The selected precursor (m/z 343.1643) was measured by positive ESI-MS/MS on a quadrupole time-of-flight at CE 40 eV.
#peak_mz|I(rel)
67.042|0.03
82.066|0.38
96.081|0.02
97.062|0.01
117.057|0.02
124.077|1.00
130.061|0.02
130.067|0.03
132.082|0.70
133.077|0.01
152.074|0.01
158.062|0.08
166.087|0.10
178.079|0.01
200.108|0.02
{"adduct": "[M+H]+", "candidate_formulas": "C20H23FN2S (+1.2 ppm), C19H22N2O4 (-2.7 ppm), C20H20F2N2O (+7.8 ppm), C10H27N6O3PS (-9.6 ppm); 56 CHNOPSFCl formulas within 10 ppm", "formula": "C19H22N2O4", "fragments": "132.082 C9H10N+; 124.077 C7H10NO+; 82.066 C5H8N+", "smiles": "Cc1noc(C)c1C(C)CC(=O)N1CCC(C(=O)O)c2ccccc21"}
